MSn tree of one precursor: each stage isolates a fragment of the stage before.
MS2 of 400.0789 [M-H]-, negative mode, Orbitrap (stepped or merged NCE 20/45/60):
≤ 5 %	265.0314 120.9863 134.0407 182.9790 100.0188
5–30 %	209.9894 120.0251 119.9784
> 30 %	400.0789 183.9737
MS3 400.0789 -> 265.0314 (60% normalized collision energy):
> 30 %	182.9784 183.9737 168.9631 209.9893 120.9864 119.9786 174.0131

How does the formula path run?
C19H16ClFN5S- -(C8H6FN)-> C11H10ClN4S-
Predicted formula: C19H17ClFN5S
What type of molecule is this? Piperidines / Benzylpiperidines
Propose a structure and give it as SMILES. N#Cc1cc(CN2CCC(Nc3ncnc4sc(Cl)cc34)CC2)ccc1F
